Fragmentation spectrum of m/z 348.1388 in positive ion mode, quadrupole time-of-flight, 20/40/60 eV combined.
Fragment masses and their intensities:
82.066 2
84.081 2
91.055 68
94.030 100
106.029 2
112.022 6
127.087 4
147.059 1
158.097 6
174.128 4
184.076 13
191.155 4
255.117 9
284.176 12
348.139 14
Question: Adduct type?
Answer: [M+H]+
Question: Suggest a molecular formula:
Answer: C17H21N3O3S
Question: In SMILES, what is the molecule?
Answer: O=C(NC1CCN(S(=O)(=O)Cc2ccccc2)CC1)c1cc[nH]c1
